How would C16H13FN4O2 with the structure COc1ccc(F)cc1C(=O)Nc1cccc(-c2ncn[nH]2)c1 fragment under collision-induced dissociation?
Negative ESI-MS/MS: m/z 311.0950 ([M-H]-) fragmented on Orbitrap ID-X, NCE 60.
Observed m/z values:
[41.9980:9]
[91.0183:3]
[95.0296:25]
[111.0245:10]
[115.0296:3]
[117.0452:4]
[130.0529:2]
[131.0482:4]
[142.0403:14]
[156.0321:3]
[157.0399:7]
[158.0589:25]
[183.0112:10]
[185.0459:100]
